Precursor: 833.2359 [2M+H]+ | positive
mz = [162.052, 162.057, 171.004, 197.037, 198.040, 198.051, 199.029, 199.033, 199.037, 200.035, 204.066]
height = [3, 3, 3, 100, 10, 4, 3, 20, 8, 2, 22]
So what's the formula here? C21H21ClN2O5
Determine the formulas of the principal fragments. 204.066 C11H10NO3+; 197.037 C10H10ClO2+
What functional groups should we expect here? amide; lactam; benzene ring; aryl chloride
Structure, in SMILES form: O=C(CCN1C(=O)COc2ccccc21)NCc1cc(Cl)c2c(c1)OCCCO2
Instrument: Bruker timsTOF Pro 2
Collision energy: 60 eV
Collision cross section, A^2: 269.6
